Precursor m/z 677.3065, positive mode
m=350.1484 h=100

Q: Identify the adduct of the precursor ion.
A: [2M+Na]+
Q: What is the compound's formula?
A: C18H21N3O3
Q: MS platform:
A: Bruker timsTOF Pro 2
Q: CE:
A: 20 eV
Q: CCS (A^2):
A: 245.1
